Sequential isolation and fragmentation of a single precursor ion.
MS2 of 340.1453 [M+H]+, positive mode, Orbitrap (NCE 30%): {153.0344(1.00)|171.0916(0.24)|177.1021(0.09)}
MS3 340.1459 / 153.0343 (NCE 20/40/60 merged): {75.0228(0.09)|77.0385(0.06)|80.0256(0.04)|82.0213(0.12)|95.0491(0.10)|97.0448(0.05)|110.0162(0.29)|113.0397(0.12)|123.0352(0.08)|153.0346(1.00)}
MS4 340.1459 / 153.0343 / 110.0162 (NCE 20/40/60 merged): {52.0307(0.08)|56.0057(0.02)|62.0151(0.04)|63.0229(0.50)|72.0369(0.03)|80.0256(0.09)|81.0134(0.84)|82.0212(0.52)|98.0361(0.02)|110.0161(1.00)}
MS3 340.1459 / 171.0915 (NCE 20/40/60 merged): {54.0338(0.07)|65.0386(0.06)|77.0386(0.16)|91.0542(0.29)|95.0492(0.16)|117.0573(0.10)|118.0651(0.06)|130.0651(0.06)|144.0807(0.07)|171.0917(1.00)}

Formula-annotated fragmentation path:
C19H19FN3O2+, minus C11H13N3 gives C8H6FO2+, minus C2H3O gives C6H3FO+
C19H19FN3O2+, minus C8H8FNO2 gives C11H11N2+
Formula: C19H18FN3O2
Smiles: N(CCc1ccn(-c2ccccc2)n1)C(=O)c1ccc(OC)cc1F
